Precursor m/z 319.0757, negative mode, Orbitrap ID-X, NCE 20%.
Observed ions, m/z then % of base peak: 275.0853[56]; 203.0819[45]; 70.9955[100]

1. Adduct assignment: [M-H]-
2. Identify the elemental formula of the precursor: C15H15N2O4S-
3. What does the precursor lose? CO2 (carbon dioxide) to 275.0853
4. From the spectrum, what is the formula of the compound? C15H16N2O4S
5. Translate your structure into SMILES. COc1cc(C(=O)NCc2nc(C)c(C(=O)O)s2)ccc1C
